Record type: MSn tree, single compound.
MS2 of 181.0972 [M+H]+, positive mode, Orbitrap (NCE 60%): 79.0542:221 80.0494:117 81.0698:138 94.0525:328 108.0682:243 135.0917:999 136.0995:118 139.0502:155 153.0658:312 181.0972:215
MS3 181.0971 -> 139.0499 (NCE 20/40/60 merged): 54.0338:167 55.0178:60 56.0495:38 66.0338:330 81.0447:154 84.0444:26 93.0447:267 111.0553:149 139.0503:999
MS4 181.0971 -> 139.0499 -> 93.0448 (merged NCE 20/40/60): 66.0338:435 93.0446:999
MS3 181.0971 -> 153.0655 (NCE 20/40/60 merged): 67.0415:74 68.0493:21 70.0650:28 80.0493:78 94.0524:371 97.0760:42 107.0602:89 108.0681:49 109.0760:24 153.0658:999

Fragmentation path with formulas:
C9H13N2O2+ -(C3H6)-> C6H7N2O2+ -(CH2O2)-> C5H5N2+
C9H13N2O2+ -(C2H4)-> C7H9N2O2+
Formula	C9H12N2O2
Name	2-(4,5,6,7-tetrahydro-1H-1,3-benzodiazol-1-yl)acetic acid
Smiles	C(=O)([O-])C[n+]1c[nH]c2c1CCCC2
